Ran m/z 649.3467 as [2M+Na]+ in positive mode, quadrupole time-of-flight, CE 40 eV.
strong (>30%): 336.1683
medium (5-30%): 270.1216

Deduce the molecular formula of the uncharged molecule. C18H23N3O2. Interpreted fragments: 336.1683 C18H23N3NaO2+, 270.1216 C13H17N3NaO2+. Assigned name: (2R,6S)-N-(2-ethoxy-5-methylpyridin-3-yl)-4-azatricyclo[5.2.1.0,2,6]dec-8-ene-4-carboxamide. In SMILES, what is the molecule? CCOc1ncc(C)cc1NC(=O)N1CC2C3C=CC(C3)C2C1.
